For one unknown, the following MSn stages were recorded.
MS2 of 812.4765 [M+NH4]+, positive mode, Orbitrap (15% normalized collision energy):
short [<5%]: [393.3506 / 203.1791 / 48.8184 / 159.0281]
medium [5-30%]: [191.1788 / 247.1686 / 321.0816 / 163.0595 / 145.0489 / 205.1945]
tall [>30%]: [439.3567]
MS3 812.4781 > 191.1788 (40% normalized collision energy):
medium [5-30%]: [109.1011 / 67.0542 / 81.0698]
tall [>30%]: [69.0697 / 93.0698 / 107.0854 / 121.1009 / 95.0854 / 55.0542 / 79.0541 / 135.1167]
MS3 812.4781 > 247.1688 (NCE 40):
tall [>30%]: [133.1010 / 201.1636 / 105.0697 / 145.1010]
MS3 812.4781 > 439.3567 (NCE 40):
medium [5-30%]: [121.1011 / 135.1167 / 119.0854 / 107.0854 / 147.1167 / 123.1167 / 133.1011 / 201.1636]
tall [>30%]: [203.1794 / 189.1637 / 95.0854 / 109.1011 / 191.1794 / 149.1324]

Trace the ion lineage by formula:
C42H70NO14+ -(C28H47NO14)-> C14H23+
C42H70NO14+ -(C26H47NO12)-> C16H23O2+
C42H70NO14+ -(C12H23NO12)-> C30H47O2+
{"formula": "C42H66O14", "class": "Prenol lipids", "np_class": "Terpenoids / Triterpenoids", "name": "Zingibroside R1", "smiles": "CC1(C)CCC2(C(=O)O)CCC3(C)C(=CCC4C5(C)CCC(OC6OC(C(=O)O)C(O)C(O)C6OC6OC(CO)C(O)C(O)C6O)C(C)(C)C5CCC43C)C2C1", "main_family": "Araliaceae"}
